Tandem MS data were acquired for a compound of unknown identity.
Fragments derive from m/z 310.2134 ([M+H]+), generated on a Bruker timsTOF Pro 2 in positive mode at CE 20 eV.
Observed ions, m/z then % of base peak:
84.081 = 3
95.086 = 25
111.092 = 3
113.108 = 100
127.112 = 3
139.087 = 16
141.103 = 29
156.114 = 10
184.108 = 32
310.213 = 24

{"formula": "C16H27N3O3", "groups": "lactam; methoxy; urea; piperazine", "smiles": "COCC1CCC(NC(=O)N2CCN(C3CC3)C(=O)C2)CC1"}
